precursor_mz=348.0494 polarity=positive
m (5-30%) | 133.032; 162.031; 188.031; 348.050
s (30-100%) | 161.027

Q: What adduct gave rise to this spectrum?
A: [M+H]+
Q: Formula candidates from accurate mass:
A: C14H18ClNO3S2 (+1.3 ppm), C16H10FNO7 (-5.8 ppm), C13H10F4N3O2P (-7.4 ppm); 111 CHNOPSFCl formulas within 10 ppm
Q: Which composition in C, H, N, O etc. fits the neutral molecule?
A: C14H18ClNO3S2
Q: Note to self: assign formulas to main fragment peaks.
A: 188.031 C8H11ClNS+, 161.027 C6H9O3S+, 133.032 C5H9O2S+
Q: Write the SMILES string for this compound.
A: CCSc1ccc(Cl)cc1NC(=O)CC1CCS(=O)(=O)C1
Q: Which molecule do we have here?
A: N-[5-chloro-2-(ethylsulfanyl)phenyl]-2-(1,1-dioxo-1lambda6-thiolan-3-yl)acetamide
Q: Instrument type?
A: Bruker timsTOF Pro 2
Q: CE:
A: 20 eV
Q: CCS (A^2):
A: 180.3
